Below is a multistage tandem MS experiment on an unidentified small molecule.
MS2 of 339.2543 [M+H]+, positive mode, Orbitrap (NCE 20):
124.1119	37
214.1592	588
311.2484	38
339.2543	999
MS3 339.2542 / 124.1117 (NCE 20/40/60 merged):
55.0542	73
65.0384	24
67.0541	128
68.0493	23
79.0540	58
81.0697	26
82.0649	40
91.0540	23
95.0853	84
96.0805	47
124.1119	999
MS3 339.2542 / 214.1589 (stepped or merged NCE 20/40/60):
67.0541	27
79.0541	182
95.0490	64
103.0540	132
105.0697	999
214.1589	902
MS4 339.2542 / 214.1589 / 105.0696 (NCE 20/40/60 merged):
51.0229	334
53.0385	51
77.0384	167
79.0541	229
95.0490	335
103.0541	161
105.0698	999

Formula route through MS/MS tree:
C21H31N4+, minus C13H17N3 gives C8H14N+
C21H31N4+, minus C6H11N3 gives C15H20N+, minus C7H11N gives C8H9+
{"formula": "C21H30N4", "smiles": "CC(C)(C)c1cn(C2CC3CCC(C2)N3CCc2ccccc2)nn1"}
